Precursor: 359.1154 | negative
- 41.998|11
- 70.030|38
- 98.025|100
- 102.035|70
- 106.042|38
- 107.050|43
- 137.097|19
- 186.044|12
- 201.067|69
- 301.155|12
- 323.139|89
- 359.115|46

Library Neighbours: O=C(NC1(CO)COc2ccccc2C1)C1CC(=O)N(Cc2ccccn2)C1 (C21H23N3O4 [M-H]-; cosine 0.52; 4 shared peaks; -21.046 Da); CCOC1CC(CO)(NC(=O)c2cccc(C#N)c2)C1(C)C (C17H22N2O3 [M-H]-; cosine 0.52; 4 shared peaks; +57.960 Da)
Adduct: [M+Cl]-
Formula: C19H20N2O3
Smiles: COc1ccc(CC(C)(O)CNC(=O)c2cccc(C#N)c2)cc1
Instrument: Orbitrap ID-X, MSn scans merged into one pseudo-MS2
Collision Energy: merged NCE 15/20/40/60
